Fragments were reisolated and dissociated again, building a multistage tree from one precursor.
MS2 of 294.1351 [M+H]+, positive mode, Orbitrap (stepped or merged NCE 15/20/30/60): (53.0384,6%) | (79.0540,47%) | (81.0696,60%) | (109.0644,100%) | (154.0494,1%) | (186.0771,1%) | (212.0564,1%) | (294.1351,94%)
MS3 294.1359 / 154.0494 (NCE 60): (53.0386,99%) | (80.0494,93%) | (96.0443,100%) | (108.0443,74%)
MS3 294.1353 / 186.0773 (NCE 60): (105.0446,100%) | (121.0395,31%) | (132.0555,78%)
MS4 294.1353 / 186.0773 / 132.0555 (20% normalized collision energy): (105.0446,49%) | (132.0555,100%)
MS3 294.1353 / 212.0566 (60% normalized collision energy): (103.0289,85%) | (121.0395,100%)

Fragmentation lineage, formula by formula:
C16H16N5O+, minus C7H8O gives C9H8N5+, minus C2H2N2 gives C7H6N3+
C16H16N5O+, minus C6H10 gives C10H6N5O+
1. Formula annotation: C16H15N5O
2. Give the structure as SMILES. c1(C#N)cccnc1-n1cc(NC(=O)C2=C(C)CCC2)cn1
